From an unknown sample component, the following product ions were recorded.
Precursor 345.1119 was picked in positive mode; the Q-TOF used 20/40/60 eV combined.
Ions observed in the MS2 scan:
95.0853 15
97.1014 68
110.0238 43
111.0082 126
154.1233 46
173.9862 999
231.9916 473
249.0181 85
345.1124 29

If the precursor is [M+H]+, then M = 345.1119 - 1.0073 = 344.1046 Da.
formula_candidates=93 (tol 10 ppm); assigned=C14H20N2O6S; error=+1.2 ppm; rdbe=6
Given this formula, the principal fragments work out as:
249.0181 C7H9N2O6S+, loss of C7H12
231.9916 C7H6NO6S+, loss of C7H15N
173.9862 C5H4NO4S+, loss of C9H17NO2
154.1233 C9H16NO+, loss of C5H5NO5S
111.0082 C5H3O3+, loss of C9H18N2O3S
110.0238 C5H4NO2+, loss of C9H17NO4S
97.1014 C7H13+, loss of C7H8N2O6S
Which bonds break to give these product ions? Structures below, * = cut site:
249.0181 *NC(=O)COC(=O)c1ccc(S(N)(=O)=O)o1
231.9916 *C(=O)COC(=O)c1ccc(S(N)(=O)=O)o1
173.9862 *C(=O)c1ccc(S(N)(=O)=O)o1
154.1233 *CC(=O)NC1CCC(C)CC1
With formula C14H20N2O6S, the structure that explains the spectrum is CC1CCC(NC(=O)COC(=O)c2ccc(S(N)(=O)=O)o2)CC1.
Stereoisomers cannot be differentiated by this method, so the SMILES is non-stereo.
